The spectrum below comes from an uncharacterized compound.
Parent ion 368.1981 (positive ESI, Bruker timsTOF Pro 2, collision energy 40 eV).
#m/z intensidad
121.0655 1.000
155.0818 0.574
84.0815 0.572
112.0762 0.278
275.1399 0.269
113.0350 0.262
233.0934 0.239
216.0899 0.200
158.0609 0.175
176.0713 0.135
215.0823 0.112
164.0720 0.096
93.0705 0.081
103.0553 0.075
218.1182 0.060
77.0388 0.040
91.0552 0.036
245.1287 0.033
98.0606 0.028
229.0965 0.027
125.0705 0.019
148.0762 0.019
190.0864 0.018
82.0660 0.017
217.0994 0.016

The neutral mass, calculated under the [M+H]+ assumption, is 368.1981 - 1.0073 = 367.1908 Da.
Entry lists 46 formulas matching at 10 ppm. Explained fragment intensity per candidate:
C18H26FN3O4 +0.2 ppm, 96%
C21H25N3O3 +3.4 ppm, 100%
C18H29N3O3S -5.8 ppm, 96%
C15H26N7O2P +6.2 ppm, 100%
C14H22FN9O2 +7.6 ppm, 95%
Result: C21H25N3O3 (+3.4 ppm, RDBE 11). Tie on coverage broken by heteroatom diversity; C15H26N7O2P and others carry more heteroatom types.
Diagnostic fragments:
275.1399 C15H19N2O3+, loss of C6H7N
155.0818 C7H11N2O2+, loss of C14H15NO
121.0655 C8H9O+, loss of C13H17N3O2
112.0762 C6H10NO+, loss of C15H16N2O2
84.0815 C5H10N+, loss of C16H16N2O3; tetrahydropyridinium (piperidine type)
For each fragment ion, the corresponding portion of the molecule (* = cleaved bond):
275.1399 *CCCC(C(*)=O)N(C)C(=O)NCCc1cccc(O)c1
155.0818 *C(=O)N(C)C1CCCN(*)C1=O
121.0655 *CCc1cccc(O)c1
Taken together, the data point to 1-[2-(3-hydroxyphenyl)ethyl]-3-methyl-3-(2-oxo-1-phenylpiperidin-3-yl)urea (C21H25N3O3; CN(C(=O)NCCc1cccc(O)c1)C1CCCN(c2ccccc2)C1=O).
